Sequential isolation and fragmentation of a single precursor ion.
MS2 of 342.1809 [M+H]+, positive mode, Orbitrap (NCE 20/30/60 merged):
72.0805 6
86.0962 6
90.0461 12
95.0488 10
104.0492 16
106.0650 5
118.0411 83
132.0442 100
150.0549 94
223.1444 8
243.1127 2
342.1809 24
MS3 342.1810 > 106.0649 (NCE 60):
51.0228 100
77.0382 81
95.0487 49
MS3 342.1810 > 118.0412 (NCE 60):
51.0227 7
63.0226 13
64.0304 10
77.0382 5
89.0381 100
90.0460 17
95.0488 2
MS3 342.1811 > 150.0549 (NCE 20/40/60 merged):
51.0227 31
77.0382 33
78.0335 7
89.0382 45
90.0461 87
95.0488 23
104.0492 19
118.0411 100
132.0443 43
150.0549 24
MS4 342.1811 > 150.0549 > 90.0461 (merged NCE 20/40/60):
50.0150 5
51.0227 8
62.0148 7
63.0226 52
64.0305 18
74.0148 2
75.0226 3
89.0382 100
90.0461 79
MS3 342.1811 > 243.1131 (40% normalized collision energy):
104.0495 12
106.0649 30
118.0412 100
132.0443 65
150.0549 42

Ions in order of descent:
C19H24N3O3+ -(C12H16N2O3)-> C7H8N+
C19H24N3O3+ -(C11H18N3O2)-> C8H6O+
C19H24N3O3+ -(C11H16N2O)-> C8H8NO2+ -(CH2NO2)-> C7H6+
Q: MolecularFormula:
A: C19H23N3O3
Q: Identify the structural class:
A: Benzenoids > Benzene and substituted derivatives > N-phenylureas
Q: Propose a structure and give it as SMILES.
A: c1(C(=O)NO)ccc(CN(CCCC)C(=O)Nc2ccccc2)cc1
Q: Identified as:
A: Nexturastat A
